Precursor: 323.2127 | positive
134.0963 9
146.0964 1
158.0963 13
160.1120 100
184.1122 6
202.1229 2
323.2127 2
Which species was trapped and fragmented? [M+H]+
Anyone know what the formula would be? C21H26N2O
Identify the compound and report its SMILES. Cc1ccc(NCC(O)Cn2c(C)c(C)c3ccccc32)cc1C
Which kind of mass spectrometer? Orbitrap ID-X
Energy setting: NCE 30%
